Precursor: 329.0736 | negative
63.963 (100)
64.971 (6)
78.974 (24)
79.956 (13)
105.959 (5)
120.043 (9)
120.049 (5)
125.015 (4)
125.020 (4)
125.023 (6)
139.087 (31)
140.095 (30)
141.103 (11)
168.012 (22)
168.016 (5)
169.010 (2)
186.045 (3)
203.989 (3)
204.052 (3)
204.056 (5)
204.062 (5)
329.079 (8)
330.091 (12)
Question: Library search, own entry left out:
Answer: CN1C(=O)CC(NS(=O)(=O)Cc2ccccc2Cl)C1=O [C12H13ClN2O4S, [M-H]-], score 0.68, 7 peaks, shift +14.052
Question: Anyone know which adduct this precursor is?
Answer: [M-H]-
Question: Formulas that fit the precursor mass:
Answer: C14H19ClN2O3S (+1.2 ppm), C10H17F2N2O6P (+5.0 ppm), C15H11F5N2O (+5.2 ppm); 85 CHNOPSFCl formulas within 10 ppm
Question: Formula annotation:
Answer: C14H19ClN2O3S
Question: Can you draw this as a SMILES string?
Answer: NC(=O)C1CCCCC1NS(=O)(=O)Cc1ccccc1Cl
Question: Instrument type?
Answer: Bruker timsTOF Pro 2
Question: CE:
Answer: 40 eV
Question: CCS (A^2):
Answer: 171.8
